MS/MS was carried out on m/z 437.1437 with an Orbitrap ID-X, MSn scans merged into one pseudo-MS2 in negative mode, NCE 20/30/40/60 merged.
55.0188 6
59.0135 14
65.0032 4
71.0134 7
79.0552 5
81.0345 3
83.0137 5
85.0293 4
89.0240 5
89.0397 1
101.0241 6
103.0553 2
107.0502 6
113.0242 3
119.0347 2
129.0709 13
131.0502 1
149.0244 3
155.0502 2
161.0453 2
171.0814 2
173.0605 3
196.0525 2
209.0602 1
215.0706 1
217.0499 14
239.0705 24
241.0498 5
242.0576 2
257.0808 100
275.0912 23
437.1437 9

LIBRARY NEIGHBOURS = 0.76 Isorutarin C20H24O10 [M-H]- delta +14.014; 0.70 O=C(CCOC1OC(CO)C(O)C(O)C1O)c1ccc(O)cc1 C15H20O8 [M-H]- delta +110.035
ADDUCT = [M-H]-
NEUTRAL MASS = 438.1526
FORMULA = C21H26O10
FRAGMENTS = 275.0912 C15H15O5-; 257.0808 C15H13O4-; 239.0705 C15H11O3-; 217.0499 C12H9O4-; 129.0709 C10H9-; 71.0134 C3H3O2-; 59.0135 C2H3O2-; 55.0188 C3H3O-
NEUTRAL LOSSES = C6H10O5 (an anhydrohexose) to 275.0912; C6H12O6 (a hexose) to 257.0808
RDBE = 9
CLASS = Benzopyrans / 1-benzopyrans
NP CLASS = Polyketides; Chromanes
SMILES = c12c(cc3oc(C)cc(=O)c3c1O)OC(C(C)(C)OC1OC(CO)C(O)C(O)C1O)C2
NAME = Monnieriside g
REPORTED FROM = Cnidium monnieri
